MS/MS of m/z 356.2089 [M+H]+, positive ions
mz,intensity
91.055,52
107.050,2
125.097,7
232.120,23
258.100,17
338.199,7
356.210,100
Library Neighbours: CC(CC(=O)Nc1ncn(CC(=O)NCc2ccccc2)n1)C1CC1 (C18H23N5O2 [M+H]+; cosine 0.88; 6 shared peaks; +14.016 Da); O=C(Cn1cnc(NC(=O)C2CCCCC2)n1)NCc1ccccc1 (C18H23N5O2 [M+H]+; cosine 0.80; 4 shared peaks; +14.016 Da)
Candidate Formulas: C19H25N5O2 (+2.2 ppm), C16H29ClF3N3 (+4.0 ppm), C15H31ClFN3O3 (-6.1 ppm), C12H30FN7S2 (+7.9 ppm), C14H23F2N9 (-8.0 ppm); 33 CHNOPSFCl formulas within 10 ppm
Formula: C19H25N5O2
Fragments: 258.100 C12H12N5O2+, 232.120 C11H14N5O+, 91.055 C7H7+
Diagnostic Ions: 91.055 = benzyl/tropylium
Groups: amide, benzene ring
Smiles: CC1(C)C(C(=O)Nc2ncn(CC(=O)NCc3ccccc3)n2)C1(C)C
Instrument: Bruker timsTOF Pro 2
Collision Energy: stepped 20/40/60 eV
Ccs: 203.5
